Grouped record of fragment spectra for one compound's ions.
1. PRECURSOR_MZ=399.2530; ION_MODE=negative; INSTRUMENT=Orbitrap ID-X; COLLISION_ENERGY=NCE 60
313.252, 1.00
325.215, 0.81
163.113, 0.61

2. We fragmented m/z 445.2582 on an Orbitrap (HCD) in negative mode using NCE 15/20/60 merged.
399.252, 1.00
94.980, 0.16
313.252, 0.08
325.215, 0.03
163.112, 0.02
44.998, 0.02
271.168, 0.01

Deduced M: 400.2603 from 399.2530 as [M-H]-, 400.2600 from 445.2582 as [M+HCOO]-.
FORMULA	C25H36O4
FRAGMENTS	from the [M+HCOO]- precursor, 399.252 C25H35O4-; 313.252 C22H33O-
CLASS	Steroids and steroid derivatives / Steroid acids
NP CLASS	Terpenoids; Triterpenoids; Cucurbitane triterpenoids
SMILES	CC(C(=O)O)C1CCC2(C)C3C(=O)C=C4C(CCC(=O)C4(C)C)C3(C)CCC12C
REPORTED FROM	Momordica charantia
